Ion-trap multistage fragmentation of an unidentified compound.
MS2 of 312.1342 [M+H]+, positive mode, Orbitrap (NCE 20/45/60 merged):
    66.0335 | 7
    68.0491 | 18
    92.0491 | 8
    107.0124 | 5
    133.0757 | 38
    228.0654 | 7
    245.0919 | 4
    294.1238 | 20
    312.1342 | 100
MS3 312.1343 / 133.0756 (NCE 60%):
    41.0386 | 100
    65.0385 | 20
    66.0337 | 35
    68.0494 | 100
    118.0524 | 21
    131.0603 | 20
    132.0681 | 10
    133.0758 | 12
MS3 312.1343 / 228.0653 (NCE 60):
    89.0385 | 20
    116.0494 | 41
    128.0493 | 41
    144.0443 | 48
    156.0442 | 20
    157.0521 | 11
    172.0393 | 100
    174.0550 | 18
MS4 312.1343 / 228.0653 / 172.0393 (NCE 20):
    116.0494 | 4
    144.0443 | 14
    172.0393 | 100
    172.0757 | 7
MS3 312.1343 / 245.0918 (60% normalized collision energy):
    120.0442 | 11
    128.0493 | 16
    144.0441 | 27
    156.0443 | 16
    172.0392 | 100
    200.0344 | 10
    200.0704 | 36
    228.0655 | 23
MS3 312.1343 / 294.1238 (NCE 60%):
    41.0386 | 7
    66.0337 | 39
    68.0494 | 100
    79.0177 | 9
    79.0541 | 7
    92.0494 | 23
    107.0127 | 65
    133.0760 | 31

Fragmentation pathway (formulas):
C17H18N3O3+, minus C9H9NO3 gives C8H9N2+
C17H18N3O3+, minus H2O gives C17H16N3O2+
formula	C17H17N3O3
name	2-Cyclopropyl-N-(2,3-dihydro-1,4-benzodioxin-6-yl)-6-methylpyrimidine-4-carboxamide
smiles	Cc1cc(C(=O)Nc2ccc3c(c2)OCCO3)nc(C2CC2)n1
